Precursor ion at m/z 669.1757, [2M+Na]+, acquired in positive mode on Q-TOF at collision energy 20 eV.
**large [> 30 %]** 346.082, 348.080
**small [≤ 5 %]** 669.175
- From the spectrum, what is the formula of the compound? C16H18ClNO4
- Formula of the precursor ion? C32H36Cl2N2NaO8+
